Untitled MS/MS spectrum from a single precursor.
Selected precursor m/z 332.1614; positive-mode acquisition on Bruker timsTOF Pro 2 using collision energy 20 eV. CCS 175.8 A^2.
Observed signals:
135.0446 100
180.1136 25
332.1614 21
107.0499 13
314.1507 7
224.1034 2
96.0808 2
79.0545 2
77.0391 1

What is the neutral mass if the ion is [M+H]+? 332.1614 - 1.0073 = 331.1541 Da.
44 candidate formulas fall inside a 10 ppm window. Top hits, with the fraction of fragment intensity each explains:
C14H22FN3O5 -0.7 ppm, 100%
C10H21N9O2S +0.7 ppm, 100%
C15H26NO5P -2.2 ppm, 100%
C17H21N3O4 +2.8 ppm, 100%
C15H18FN7O -4.7 ppm, 100%
Coverage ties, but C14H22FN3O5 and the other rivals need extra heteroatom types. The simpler C17H21N3O4 is right (+2.8 ppm; RDBE 9).
So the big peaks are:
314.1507 C17H20N3O3+, loss of water (H2O)
180.1136 C9H14N3O+, loss of C8H8O3
135.0446 C8H7O2+, loss of C9H15N3O2
107.0499 C7H7O+, loss of C10H15N3O3
Bond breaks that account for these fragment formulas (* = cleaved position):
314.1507 *C1(Cc2nc(C)no2)CCCN(C(=O)c2ccoc2C2CC2)C1
180.1136 *N1CCCC(*)(Cc2nc(C)no2)C1
135.0446 *C(=O)c1ccoc1C1CC1
107.0499 *c1ccoc1C1CC1
We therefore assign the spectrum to Cc1noc(CC2(O)CCCN(C(=O)c3ccoc3C3CC3)C2)n1, a compound of formula C17H21N3O4.
